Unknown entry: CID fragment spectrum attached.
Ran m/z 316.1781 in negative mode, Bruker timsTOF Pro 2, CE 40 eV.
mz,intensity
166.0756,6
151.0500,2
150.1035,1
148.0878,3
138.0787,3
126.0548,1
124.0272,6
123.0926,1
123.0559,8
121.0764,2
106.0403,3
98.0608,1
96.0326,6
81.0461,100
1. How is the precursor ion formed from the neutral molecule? [M-H]-
2. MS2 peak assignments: 148.0878 C8H10N3-, 123.0559 C6H7N2O-, 81.0461 C4H5N2-
3. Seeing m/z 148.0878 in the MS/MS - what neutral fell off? C8H12N2O2
4. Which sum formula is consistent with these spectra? C16H23N5O2
5. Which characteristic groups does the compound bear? urea; pyrrolidine; pyrazole
6. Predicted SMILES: Cc1cnn(C2CCN(C(=O)Nc3c(C)noc3C(C)C)C2)c1
